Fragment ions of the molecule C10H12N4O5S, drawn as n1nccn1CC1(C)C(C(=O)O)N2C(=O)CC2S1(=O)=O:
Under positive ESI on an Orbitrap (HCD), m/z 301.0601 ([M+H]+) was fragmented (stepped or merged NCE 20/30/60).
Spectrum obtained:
High (over 30%): 43.018 70.040 71.049 94.065 96.080 99.044 122.060 140.070 163.086 168.065 188.037 207.076 301.061 | Mid (5 to 30%): 68.013 68.049 70.065
